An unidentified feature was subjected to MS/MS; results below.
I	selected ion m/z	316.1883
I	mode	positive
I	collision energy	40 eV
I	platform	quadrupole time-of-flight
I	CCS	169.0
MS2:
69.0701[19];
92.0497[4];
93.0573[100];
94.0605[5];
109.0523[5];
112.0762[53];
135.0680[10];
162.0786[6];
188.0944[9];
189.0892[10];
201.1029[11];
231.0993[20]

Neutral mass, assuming [M+H]+: 316.1883 - 1.0073 = 315.1810 Da.
Candidate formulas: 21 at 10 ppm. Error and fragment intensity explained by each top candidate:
C15H21N7O +0.8 ppm, 98%
C12H22FN7O2 -2.8 ppm, 92%
C13H26N5O2P -4.4 ppm, 96%
C14H26ClN5O -5.0 ppm, 93%
The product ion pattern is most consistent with C15H21N7O (mass error +0.8 ppm, RDBE 9).
Explained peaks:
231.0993 C10H11N6O+, loss of piperidine (C5H11N)
189.0892 C8H9N6+, loss of C7H13NO
188.0944 C9H10N5+, loss of C6H12N2O
162.0786 C7H8N5+, loss of C8H14N2O
112.0762 C6H10NO+, loss of C9H12N6
93.0573 C6H7N+, loss of C9H15N6O
69.0701 C5H9+, loss of C10H13N7O
Likely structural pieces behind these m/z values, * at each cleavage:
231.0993 *C(=O)N1CCN(c2ncnc3nc[nH]c23)CC1
188.0944 *CCN(CC*)c1ncnc2nc[nH]c12
112.0762 *C(=O)N1CCCCC1
69.0701 *CCCCC*
This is 6-[4-(piperidine-1-carbonyl)piperazin-1-yl]-7H-purine (C15H21N7O): O=C(N1CCCCC1)N1CCN(c2ncnc3nc[nH]c23)CC1
